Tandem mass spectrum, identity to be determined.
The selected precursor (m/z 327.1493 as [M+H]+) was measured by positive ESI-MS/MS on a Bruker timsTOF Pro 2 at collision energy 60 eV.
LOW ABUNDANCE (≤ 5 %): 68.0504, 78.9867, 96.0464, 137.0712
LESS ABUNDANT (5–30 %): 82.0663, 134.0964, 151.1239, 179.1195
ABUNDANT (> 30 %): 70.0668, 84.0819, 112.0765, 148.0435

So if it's [M+H]+, the molecule itself is 327.1493 - 1.0073 = 326.1420 Da.
43 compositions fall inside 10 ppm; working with C14H22N4O3S (+2.3 ppm; RDBE 6).
How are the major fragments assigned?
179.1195 C10H15N2O+, loss of C4H8N2O2S
148.0435 C5H10NO2S+, loss of C9H13N3O
112.0765 C6H10NO+, loss of C8H13N3O2S
84.0819 C5H10N+, loss of C9H13N3O3S
70.0668 C4H8N+, loss of C10H15N3O3S; pyrrolinium (proline/pyrrolidine immonium)
Each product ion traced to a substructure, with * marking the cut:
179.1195 *CC1CCCN1C(=O)C1CCCN1*
148.0435 *C1CCCN1S(C)(=O)=O
112.0765 *CC1CCCN1C(*)=O
84.0819 *CC1CCCN1*
Compound: 1-{[1-(1-methanesulfonylpyrrolidine-2-carbonyl)pyrrolidin-2-yl]methyl}-1H-pyrazole. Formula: C14H22N4O3S. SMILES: CS(=O)(=O)N1CCCC1C(=O)N1CCCC1Cn1cccn1.
